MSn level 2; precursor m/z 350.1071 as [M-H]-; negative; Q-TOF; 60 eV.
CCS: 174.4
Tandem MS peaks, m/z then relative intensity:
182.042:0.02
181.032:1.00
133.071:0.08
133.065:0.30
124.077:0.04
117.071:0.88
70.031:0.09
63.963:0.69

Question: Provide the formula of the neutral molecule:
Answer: C17H21NO5S
Question: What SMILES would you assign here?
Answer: O=C(O)C1CCN(C(=O)CCS(=O)(=O)c2ccc3c(c2)CCC3)C1
